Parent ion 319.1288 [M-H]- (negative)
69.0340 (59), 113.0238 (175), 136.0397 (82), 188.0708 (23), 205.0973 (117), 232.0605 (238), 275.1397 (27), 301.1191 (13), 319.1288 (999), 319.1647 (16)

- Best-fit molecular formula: C16H20N2O5
- Can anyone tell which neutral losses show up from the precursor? C4H9NO (morpholine) to 232.0605
- Give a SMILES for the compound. O=C(O)CCCC(=O)Nc1ccccc1C(=O)N1CCOCC1
- Instrument: Orbitrap ID-X
- CE: 20% (normalized)
